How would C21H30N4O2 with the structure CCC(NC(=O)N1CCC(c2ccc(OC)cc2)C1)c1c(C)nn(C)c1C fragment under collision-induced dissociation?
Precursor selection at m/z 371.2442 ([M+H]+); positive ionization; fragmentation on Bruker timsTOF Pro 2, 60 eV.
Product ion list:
Large, above 30% of base peak at m/z 111.092, 123.092, 151.124.
Medium, 5-30% at m/z 91.054, 94.065, 95.073, 109.076, 121.065, 136.095, 146.073, 161.097, 194.129.
